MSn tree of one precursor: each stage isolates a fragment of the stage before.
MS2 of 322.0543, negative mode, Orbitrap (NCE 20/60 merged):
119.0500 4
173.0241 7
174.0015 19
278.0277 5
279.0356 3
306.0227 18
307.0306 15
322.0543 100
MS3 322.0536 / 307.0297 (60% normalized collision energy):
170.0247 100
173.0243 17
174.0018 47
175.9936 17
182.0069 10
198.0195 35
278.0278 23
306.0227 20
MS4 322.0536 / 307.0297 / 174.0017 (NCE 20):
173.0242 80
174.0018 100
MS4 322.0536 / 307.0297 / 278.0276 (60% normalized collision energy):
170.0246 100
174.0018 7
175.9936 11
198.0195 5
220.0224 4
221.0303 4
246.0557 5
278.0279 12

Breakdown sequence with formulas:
C18H12NO3S-, minus CH3 gives C17H9NO3S-, minus CHO gives C16H8NO2S-
Q: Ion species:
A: [M-H]-
Q: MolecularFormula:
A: C18H13NO3S
Q: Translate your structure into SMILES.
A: O=c1c(-c2nc3ccccc3s2)coc2cc(O)c(CC)cc12
